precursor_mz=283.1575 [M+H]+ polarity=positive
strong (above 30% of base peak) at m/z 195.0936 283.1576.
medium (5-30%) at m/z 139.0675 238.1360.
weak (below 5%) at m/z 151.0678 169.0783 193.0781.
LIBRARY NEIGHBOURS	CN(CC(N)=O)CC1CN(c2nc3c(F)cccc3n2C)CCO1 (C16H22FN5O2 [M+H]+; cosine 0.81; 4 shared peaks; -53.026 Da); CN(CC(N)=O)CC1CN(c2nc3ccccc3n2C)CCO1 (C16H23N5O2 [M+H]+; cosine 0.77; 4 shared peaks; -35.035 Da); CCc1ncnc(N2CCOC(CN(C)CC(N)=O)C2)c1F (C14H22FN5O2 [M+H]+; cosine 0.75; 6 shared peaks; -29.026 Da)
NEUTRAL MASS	282.1492
CANDIDATE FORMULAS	C15H23ClN2O (+1.2 ppm), C13H19FN4O2 (+3.6 ppm), C14H28Cl2O (-5.3 ppm), C16H18N4O (+7.7 ppm); 18 CHNOPSFCl formulas within 10 ppm
FORMULA	C13H19FN4O2
FRAGMENTS	238.1360 C12H17FN3O+; 195.0936 C10H12FN2O+; 169.0783 C8H10FN2O+; 139.0675 C7H8FN2+
NEUTRAL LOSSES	CH3NO (formamide (or NH3 + CO)) to 238.1360
RDBE	6
NAME	2-({[4-(5-fluoropyridin-2-yl)morpholin-2-yl]methyl}(methyl)amino)acetamide
SMILES	c1(N2CCOC(CN(C)CC(N)=O)C2)ccc(F)cn1
INSTRUMENT	Bruker timsTOF Pro 2
COLLISION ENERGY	20 eV
